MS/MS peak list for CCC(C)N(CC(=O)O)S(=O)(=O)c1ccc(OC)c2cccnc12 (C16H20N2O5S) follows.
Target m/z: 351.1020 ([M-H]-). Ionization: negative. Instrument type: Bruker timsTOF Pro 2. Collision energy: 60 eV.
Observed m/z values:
115.043,27 (C8H5N-) / 143.038,100 / 144.047,2 (C9H6NO-) / 158.060,8 (C10H8NO-) / 159.032,6
